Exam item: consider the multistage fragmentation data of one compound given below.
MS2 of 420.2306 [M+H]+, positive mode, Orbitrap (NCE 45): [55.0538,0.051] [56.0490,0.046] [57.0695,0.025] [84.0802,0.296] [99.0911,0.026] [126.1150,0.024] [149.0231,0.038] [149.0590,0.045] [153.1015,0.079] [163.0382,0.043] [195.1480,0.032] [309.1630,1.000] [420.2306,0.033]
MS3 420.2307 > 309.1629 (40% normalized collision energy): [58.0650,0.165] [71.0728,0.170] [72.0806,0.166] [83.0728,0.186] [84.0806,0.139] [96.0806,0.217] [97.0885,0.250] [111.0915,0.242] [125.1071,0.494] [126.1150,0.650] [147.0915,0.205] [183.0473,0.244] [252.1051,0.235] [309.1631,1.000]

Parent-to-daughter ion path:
C22H34N3O3S+ -(C6H9NO)-> C16H25N2O2S+
1. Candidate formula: C22H33N3O3S
2. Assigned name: 1-(CYCLOPROPYLMETHYL)-3-[4-(4-PROPYLBENZENESULFONYL)-1,4-DIAZEPAN-1-YL]PYRROLIDIN-2-ONE
3. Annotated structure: C(C)Cc1ccc(S(=O)(=O)N2CCCN(C3CCN(CC4CC4)C3=O)CC2)cc1
